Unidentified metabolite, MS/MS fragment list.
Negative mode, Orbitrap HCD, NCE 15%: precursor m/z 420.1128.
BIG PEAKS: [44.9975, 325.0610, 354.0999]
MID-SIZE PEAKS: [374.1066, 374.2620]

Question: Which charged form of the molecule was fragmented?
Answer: [M+HCOO]-
Question: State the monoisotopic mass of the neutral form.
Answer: 375.1150
Question: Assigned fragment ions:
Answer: 374.1066 C19H18ClFN3O2-; 354.0999 C19H17ClN3O2-
Question: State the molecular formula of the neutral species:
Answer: C19H19ClFN3O2
Question: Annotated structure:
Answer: CCOc1cc2ncnc(NCc3c(F)cccc3Cl)c2cc1OCC
